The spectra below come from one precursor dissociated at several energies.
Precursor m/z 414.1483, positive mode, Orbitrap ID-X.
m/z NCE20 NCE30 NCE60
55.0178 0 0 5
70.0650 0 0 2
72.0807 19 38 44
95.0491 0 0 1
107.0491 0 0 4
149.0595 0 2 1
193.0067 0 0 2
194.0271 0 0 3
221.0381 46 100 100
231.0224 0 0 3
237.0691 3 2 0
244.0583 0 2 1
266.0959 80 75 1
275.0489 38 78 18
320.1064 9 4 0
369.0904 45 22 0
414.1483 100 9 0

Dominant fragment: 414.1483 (C21H24N3O4S+) at low energy, 221.0381 (C10H9N2O2S+) at high energy.
Q: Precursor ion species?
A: [M+H]+
Q: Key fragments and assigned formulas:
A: 369.0904 C19H17N2O4S+, 266.0959 C12H16N3O2S+, 221.0381 C10H9N2O2S+, 72.0807 C4H10N+
Q: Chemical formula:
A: C21H23N3O4S
Q: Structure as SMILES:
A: CN(C)CCN(C(=O)CCOc1ccccc1)c1nc2cc3c(cc2s1)OCO3
